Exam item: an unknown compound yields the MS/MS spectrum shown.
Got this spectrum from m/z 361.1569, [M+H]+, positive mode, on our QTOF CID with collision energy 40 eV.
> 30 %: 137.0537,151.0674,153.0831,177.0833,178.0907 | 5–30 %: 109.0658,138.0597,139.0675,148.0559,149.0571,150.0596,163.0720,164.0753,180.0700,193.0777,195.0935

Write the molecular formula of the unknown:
C19H21FN2O4
Elucidated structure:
COc1ccc(OCC(O)CN2CCC(=O)Nc3cc(F)ccc32)cc1
